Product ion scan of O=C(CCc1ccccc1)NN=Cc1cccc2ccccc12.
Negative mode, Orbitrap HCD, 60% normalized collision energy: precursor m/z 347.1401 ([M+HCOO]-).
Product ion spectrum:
41.9983 89 CNO-
44.9979 100
52.0190 46 C3H2N-
130.0663 18 C9H8N-
141.0711 55
148.0769 18 C9H10NO-
167.0613 9 C11H7N2-
169.0768 9 C11H9N2-
